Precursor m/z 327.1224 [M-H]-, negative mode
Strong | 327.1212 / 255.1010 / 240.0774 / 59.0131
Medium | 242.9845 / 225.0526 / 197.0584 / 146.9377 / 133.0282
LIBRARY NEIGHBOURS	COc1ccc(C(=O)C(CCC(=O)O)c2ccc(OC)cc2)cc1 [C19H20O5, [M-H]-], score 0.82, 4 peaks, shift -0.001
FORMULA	C19H20O5
FRAGMENTS	255.1010 C16H15O3-; 240.0774 C15H12O3-; 133.0282 C8H5O2-; 59.0131 C2H3O2-
CLASS	Phenylpropanoids and polyketides > Stilbenes
GROUPS	carboxylic acid, ketone, methoxy, benzene ring
SMILES	COc1ccccc1C(=O)C(CCC(=O)O)c1ccccc1OC
INSTRUMENT	Orbitrap ID-X
COLLISION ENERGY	stepped or merged NCE 20/30/60
